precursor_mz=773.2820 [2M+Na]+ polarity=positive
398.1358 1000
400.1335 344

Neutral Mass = 375.1462
Formula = C18H22ClN5O2
Instrument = Bruker timsTOF Pro 2
Collision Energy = stepped 20/40/60 eV
Ccs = 262.6
